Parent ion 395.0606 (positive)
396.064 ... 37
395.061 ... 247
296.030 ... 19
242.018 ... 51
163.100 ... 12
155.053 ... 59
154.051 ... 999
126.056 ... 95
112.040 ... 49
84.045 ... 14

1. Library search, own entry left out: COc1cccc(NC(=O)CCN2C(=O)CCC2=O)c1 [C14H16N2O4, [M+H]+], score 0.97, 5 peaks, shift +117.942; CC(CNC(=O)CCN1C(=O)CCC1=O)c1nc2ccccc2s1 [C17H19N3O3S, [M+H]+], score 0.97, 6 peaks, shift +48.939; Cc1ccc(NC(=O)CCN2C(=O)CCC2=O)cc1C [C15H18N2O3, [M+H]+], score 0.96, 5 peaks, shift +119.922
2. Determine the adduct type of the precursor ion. [M+H]+
3. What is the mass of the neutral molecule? 394.0528
4. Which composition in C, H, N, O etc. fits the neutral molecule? C17H19BrN2O4
5. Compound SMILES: c1cc2c(cc1Br)OC(C)(C)CN2C(=O)CCN1C(=O)CCC1=O
6. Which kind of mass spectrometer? Bruker timsTOF Pro 2
7. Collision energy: stepped 20/40/60 eV
8. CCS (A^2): 186.4
